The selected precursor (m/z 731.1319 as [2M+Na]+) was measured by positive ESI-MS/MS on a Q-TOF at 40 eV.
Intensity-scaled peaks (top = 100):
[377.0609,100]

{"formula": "C15H18N2O4S2"}
